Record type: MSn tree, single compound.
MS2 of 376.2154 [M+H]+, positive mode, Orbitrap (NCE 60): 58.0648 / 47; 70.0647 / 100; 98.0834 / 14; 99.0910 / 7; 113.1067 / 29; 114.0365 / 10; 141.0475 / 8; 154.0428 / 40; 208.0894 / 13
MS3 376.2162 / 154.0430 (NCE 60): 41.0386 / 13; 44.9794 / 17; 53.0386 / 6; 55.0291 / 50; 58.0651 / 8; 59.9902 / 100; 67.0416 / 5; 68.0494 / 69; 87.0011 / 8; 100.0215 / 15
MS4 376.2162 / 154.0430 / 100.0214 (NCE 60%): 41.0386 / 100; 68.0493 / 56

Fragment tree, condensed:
C19H30N5OS+, minus C13H22N2O gives C6H8N3S+, minus C2H2N2 gives C4H6NS+
FORMULA	C19H29N5OS
SMILES	c1(C2CC2)nsc(N2CCC(OCC#CCN3CCN(C)CC3)CC2)n1
